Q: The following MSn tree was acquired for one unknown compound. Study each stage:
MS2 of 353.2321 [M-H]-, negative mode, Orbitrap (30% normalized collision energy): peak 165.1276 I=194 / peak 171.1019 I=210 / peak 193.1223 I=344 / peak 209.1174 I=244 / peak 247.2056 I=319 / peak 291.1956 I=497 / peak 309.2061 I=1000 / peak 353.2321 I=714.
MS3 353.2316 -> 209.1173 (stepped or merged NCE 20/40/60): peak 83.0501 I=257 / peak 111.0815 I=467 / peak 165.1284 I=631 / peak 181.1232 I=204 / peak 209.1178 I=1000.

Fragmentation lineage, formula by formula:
C20H33O5- -(C8H16O2)-> C12H17O3-
1. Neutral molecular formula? C20H34O5
2. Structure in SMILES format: CCCCCC(O)C=CC1C(O)CC(O)C1CC=CCCCC(=O)O
3. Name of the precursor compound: (Z)-7-[(1R,3R,5S)-3,5-dihydroxy-2-[(E,3S)-3-hydroxyoct-1-enyl]cyclopentyl]hept-5-enoic acid
